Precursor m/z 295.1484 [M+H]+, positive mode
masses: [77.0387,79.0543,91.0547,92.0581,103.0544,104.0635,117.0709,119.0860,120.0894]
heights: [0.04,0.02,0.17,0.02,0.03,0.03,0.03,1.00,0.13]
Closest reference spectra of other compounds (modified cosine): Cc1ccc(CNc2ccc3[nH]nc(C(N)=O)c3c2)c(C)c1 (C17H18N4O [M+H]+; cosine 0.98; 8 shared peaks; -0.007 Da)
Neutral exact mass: 294.1402
Q: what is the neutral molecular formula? C15H22N2O2S
Exercise: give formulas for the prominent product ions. 119.0860 C9H11+, 117.0709 C9H9+, 104.0635 C8H8+, 91.0547 C7H7+, 77.0387 C6H5+
Which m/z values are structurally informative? 91.0547 = benzyl/tropylium, 77.0387 = phenyl
Give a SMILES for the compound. CC(=O)NCCNC(=O)CSCc1cc(C)ccc1C
MS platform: Bruker timsTOF Pro 2
Which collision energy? 20/40/60 eV combined
Collision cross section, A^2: 164.8
